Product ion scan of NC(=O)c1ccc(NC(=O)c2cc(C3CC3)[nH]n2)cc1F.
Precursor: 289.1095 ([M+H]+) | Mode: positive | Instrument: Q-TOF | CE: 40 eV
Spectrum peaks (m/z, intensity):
{"msms": [
  {"mz": 135.0558, "intensity": 100},
  {"mz": 77.0387, "intensity": 28},
  {"mz": 138.0354, "intensity": 24},
  {"mz": 139.0195, "intensity": 7},
  {"mz": 164.0148, "intensity": 4}
]}
Ion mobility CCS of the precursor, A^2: 170.6
